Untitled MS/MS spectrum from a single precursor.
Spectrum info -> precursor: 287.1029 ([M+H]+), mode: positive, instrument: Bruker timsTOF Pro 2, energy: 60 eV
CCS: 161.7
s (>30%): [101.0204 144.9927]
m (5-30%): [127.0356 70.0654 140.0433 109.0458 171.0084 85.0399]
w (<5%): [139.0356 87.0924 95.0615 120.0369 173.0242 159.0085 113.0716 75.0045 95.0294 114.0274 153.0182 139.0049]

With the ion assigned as [M+H]+, the free molecule has mass 287.1029 - 1.0073 = 286.0956.
formula_candidates=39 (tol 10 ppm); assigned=C13H16F2N2OS; error=+1.7 ppm; rdbe=6
Candidate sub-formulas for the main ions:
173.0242 C8H7F2S+, loss of C5H10N2O
171.0084 C8H5F2S+, loss of C5H12N2O
144.9927 C6H3F2S+, loss of C7H14N2O
87.0924 C4H11N2+, loss of C9H6F2OS
85.0399 C3H5N2O+, loss of C10H12F2S
70.0654 C4H8N+, loss of C9H9F2NOS; pyrrolinium (proline/pyrrolidine immonium)
Annotation: NC1CCN(C(=O)CCSc2cc(F)ccc2F)C1, C13H16F2N2OS
